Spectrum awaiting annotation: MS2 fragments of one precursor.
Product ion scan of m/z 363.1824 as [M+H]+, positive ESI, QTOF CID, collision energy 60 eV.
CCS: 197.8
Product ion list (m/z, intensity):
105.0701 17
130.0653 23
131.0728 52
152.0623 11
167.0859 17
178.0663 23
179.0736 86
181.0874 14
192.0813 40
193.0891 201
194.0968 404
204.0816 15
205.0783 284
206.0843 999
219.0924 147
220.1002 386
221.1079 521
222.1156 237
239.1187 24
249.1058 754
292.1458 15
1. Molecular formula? C21H22N4O2
2. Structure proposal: Cc1ccc(C)c(-n2cnc3cc(C(=O)N4CCNC(=O)C4C)ccc32)c1
